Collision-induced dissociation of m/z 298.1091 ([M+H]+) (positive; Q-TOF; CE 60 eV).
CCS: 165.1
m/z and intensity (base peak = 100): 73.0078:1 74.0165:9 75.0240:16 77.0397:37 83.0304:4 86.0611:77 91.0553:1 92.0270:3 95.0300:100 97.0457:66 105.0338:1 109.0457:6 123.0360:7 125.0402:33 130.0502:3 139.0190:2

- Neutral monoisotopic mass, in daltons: 297.1013
- Identify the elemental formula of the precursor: C14H17FNO5+
- Identify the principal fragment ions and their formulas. 125.0402 C7H6FO+; 109.0457 C7H6F+; 97.0457 C6H6F+; 95.0300 C6H4F+; 86.0611 C4H8NO+
- The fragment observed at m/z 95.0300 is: C6H4F+
- If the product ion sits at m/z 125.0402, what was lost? C7H11NO4
- Key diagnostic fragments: 109.0457 = fluorobenzyl
- What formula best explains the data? C14H16FNO5
- RDBE: 7
- What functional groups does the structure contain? carboxylic acid, amide, benzene ring, morpholine, aryl fluoride
- Substance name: 4-[3-(2-fluorophenoxy)propanoyl]morpholine-3-carboxylic acid
- Which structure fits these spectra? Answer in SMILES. c1(OCCC(=O)N2CCOCC2C(=O)O)ccccc1F
